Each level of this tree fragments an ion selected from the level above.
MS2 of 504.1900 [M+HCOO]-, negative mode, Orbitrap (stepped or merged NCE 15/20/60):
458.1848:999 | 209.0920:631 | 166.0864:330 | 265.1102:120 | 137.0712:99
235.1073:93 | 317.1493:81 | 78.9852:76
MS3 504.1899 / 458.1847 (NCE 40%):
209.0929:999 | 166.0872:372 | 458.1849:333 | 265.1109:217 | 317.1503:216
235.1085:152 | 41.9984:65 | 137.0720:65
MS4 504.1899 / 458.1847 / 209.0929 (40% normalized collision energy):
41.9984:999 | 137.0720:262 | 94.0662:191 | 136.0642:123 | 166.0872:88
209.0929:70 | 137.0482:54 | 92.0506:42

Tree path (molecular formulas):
C25H31ClN3O6-, minus CH2O2 gives C24H29ClN3O4-, minus C14H16ClNO gives C10H13N2O3-
Elemental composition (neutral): C24H30ClN3O4
Predicted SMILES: CCOC(=O)c1c(C)[nH]c(C(=O)N2CCC(CC(=O)NCc3ccccc3Cl)CC2)c1C
